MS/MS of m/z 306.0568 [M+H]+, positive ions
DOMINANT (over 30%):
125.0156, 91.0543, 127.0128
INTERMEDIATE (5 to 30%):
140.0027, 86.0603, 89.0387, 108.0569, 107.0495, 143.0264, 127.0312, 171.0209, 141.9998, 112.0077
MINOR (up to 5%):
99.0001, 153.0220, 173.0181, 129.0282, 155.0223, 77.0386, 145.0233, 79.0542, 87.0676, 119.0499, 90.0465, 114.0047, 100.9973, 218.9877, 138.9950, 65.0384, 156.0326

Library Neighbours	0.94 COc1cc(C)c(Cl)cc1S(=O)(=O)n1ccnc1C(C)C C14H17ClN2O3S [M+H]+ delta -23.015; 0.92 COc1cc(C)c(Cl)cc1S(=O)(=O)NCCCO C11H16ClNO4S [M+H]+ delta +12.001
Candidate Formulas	C12H16ClNO4S (+2.2 ppm), C16H10F3NS (+3.0 ppm), C18H11NO2S (-5.0 ppm), C10H19Cl2FNO2P (-6.3 ppm); 62 CHNOPSFCl formulas within 10 ppm
Formula	C12H16ClNO4S
Fragments	143.0264 C7H8ClO+, 127.0312 C7H8Cl+, 125.0156 C7H6Cl+, 107.0495 C7H7O+, 91.0543 C7H7+, 89.0387 C7H5+, 86.0603 C4H8NO+
Smiles	COc1cc(C)c(Cl)cc1S(=O)(=O)N1CCOCC1
Name	4-(5-chloro-2-methoxy-4-methylbenzenesulfonyl)morpholine
Instrument	Bruker timsTOF Pro 2
Collision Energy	40 eV
Ccs	161.3
